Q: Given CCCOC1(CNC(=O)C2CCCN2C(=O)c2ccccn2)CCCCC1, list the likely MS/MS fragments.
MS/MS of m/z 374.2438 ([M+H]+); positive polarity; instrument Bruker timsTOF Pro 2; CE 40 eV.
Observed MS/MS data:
strong (>30%): 175.088
medium (5-30%): 78.035 106.029
Collision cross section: 194.2
